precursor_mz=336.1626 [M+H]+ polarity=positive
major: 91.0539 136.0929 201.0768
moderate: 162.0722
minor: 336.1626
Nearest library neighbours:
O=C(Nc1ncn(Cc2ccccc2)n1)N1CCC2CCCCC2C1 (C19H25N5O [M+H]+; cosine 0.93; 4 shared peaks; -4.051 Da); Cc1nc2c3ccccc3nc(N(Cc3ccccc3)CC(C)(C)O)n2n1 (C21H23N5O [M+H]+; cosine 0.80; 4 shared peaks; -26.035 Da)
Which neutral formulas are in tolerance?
C16H19F2N5O (-1.3 ppm), C11H19F6N5 (+2.6 ppm), C11H25N7OS2 (-2.6 ppm); 18 CHNOPSFCl formulas within 5 ppm
Top-ranked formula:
C16H19F2N5O
Telltale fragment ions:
91.0539 = benzyl/tropylium
What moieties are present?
urea, benzene ring, piperidine
What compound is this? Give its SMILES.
C1CCN(C(=O)Nc2cn(Cc3ccccc3)nn2)C(C(F)F)C1
MS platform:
Orbitrap ID-X
Energy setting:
NCE 30%
